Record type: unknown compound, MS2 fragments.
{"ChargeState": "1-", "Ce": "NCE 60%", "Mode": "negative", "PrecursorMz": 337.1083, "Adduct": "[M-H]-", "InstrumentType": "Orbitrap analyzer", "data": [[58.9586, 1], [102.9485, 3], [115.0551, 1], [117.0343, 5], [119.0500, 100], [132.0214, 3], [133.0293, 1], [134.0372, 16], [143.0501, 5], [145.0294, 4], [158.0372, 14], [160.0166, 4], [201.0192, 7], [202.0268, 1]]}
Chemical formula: C20H18O5
What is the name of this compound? Demethoxycurcumin
Give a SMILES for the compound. COc1cc(C=CC(=O)CC(=O)C=Cc2ccc(O)cc2)ccc1O
